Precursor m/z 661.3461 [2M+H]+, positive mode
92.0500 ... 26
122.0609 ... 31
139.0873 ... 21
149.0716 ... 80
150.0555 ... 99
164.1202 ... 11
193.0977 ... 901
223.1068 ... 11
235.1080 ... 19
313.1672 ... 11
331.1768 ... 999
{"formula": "C17H22N4O3", "rdbe": "9", "smiles": "COc1cc(C)cnc1C(=O)N1CCOCC1c1c(C)n[nH]c1C", "instrument": "Bruker timsTOF Pro 2", "collision_energy": "20/40/60 eV combined", "ccs": "253.2"}
